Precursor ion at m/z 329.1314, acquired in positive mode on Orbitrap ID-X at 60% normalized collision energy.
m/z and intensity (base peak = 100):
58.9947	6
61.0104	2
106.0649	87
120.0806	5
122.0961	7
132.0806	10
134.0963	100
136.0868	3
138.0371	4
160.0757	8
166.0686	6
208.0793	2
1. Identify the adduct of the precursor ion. [M+H]+
2. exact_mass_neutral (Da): 328.1245
3. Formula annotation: C18H20N2O2S
4. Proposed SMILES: Cc1ccc(NC(=O)CSCC(=O)Nc2ccccc2)c(C)c1
